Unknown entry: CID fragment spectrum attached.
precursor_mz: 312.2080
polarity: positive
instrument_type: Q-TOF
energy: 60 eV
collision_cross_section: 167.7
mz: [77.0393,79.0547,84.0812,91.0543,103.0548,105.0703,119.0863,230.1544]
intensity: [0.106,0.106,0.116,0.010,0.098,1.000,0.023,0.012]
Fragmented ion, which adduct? [M+H]+. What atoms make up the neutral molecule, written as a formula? C19H25N3O. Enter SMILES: n1(CC2CCCN2C(=O)CCc2ccc(C)cc2)ccnc1C.
